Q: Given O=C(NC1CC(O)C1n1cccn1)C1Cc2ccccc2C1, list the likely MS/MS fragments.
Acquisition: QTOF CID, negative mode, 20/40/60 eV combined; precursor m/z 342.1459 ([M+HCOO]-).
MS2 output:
135.056 100 C7H7N2O-
160.077 51 C10H10NO-
296.140 17 C17H18N3O2-
278.129 12 C17H16N3O-
117.045 3 C7H5N2-
Collision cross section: 185.1
